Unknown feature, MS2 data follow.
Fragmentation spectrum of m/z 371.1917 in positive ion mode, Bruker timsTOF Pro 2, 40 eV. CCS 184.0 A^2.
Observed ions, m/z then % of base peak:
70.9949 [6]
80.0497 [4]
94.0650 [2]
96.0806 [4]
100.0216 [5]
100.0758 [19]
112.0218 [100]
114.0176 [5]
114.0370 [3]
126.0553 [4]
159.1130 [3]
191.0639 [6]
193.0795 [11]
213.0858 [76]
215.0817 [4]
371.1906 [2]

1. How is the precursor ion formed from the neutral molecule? [M+H]+
2. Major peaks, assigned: 213.0858 C10H14FN2S+, 112.0218 C5H6NS+, 100.0758 C5H10NO+
3. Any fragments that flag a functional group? 100.0758 = methylene-morpholinium
4. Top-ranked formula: C17H27FN4O2S
5. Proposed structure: Cc1nc(CN2CC(F)CC2CN(C)C(=O)C2CN(C)CCO2)cs1
